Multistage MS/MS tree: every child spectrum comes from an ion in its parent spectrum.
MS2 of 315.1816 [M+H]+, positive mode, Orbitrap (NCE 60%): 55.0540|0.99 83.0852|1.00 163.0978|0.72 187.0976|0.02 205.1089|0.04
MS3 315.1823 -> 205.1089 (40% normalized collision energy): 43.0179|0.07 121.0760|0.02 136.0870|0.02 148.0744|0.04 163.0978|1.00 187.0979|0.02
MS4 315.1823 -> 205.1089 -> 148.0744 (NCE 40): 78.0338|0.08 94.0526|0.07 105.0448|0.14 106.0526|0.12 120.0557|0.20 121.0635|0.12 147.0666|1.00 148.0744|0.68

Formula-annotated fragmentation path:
C17H23N4O2+ -(C7H10O)-> C10H13N4O+
Q: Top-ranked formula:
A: C17H22N4O2
Q: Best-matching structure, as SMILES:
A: Cc1cc(C)c(-c2noc(C)n2)c(NC(=O)C2CCCCC2)n1
Q: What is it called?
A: N-[4,6-DIMETHYL-3-(5-METHYL-1,2,4-OXADIAZOL-3-YL)PYRIDIN-2-YL]CYCLOHEXANECARBOXAMIDE
